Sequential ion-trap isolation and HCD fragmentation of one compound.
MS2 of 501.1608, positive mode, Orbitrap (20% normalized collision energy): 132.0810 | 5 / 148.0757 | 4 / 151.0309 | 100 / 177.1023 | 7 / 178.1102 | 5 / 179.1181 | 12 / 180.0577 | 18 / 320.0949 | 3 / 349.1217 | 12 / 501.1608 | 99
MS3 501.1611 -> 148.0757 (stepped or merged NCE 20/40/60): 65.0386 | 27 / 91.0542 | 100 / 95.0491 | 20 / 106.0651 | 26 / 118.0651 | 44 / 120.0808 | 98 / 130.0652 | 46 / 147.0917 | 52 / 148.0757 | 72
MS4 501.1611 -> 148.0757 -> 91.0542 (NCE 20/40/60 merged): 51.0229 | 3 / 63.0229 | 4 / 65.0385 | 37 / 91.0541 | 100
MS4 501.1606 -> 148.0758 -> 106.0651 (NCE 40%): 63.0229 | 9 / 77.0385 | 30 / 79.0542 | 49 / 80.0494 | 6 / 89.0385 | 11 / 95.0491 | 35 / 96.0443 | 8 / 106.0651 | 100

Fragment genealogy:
C26H30ClN2O4S+ -(C17H20ClNO3S)-> C9H10NO+ -(C2H3NO)-> C7H7+
C26H30ClN2O4S+ -(C17H20ClNO3S)-> C9H10NO+ -(C2H2O)-> C7H8N+
Which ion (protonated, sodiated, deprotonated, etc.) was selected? [M+H]+. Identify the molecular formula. C26H29ClN2O4S. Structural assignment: COc1ccc(S(=O)(=O)N(CCO)c2ccccc2CN(C)CC=Cc2ccc(Cl)cc2)cc1. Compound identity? kn-93.
